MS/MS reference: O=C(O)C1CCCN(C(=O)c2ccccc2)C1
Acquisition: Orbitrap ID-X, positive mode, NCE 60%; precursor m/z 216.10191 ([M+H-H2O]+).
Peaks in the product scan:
minor, 0-5%: m/z 95.04883
intermediate, 5-30%: m/z 43.01770, 45.03332, 103.05388
dominant, 30-100%: m/z 130.06481
